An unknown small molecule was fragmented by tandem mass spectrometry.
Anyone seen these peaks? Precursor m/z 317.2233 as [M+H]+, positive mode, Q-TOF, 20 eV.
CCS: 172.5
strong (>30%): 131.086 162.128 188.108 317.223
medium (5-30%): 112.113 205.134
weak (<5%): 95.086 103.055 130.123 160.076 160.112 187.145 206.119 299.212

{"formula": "C19H28N2O2", "smiles": "CN(CC1(c2ccccc2)CC1)C(=O)NC1CCCC1CCO"}
